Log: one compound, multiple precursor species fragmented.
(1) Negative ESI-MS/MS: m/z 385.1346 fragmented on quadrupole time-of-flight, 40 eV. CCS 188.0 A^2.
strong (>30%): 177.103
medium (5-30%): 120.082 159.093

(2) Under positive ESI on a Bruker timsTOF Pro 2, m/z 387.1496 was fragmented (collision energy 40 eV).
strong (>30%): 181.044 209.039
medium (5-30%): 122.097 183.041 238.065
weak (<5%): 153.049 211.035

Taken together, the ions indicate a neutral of 386.1419 from 385.1346 as [M-H]-; 386.1423 from 387.1496 as [M+H]+.
Give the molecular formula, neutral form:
C19H22N4O3S
What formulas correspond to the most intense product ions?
from the [M+H]+ precursor, 181.044 C8H9N2OS+, 153.049 C7H9N2S+, 122.097 C8H12N+
Q: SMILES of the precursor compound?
N(C(=O)CNC(=O)Cc1csc(N2CCCC2=O)n1)c1ccccc1CC
